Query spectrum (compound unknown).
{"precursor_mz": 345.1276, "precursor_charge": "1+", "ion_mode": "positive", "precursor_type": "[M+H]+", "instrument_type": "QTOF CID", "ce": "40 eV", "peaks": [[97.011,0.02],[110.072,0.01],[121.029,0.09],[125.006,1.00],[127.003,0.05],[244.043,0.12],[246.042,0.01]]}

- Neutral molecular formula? C18H20N2O3S
- 2D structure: Cc1cscc1C(=O)Nc1ccc(C(=O)NC2CCOCC2)cc1
